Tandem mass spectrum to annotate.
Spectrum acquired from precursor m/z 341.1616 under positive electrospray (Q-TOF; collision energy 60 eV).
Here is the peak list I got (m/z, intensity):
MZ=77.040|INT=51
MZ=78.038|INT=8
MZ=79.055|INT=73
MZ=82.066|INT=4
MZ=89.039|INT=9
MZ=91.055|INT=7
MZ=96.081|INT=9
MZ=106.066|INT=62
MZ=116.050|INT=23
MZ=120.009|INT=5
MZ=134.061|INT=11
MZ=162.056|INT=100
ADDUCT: [M+H]+
NEUTRAL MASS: 340.1535
PRECURSOR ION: C18H21N4O3+
FORMULA: C18H20N4O3
SMILES: Cc1nnc(C23CCC2CCN3C(=O)c2ccc(C3CC3)nc2O)o1
